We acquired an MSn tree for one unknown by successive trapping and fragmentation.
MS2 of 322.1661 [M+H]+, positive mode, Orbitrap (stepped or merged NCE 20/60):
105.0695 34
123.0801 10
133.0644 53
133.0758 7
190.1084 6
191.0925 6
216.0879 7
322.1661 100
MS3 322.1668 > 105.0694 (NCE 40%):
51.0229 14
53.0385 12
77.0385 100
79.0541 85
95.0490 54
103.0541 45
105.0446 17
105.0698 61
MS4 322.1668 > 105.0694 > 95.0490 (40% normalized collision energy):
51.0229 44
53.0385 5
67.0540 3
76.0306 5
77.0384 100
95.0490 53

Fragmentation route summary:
C18H20N5O+ -(C10H11N5O)-> C8H9+
Formula: C18H19N5O
Smiles: Cc1ccc(C)c(C(=O)Nc2cnc(-n3nc(C)cc3C)nc2)c1
